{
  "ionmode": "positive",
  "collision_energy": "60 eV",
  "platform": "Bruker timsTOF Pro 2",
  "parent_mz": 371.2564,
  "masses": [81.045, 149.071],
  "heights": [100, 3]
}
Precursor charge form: [M+H]+
Neutral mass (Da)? 370.2481
State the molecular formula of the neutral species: C20H30N6O
Can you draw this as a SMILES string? CC(C)(C)n1cc(CN2CCN(C(=O)c3[nH]nc4c3CCCC4)CC2)cn1
Identity: 3-{4-[(1-tert-butyl-1H-pyrazol-4-yl)methyl]piperazine-1-carbonyl}-4,5,6,7-tetrahydro-2H-indazole
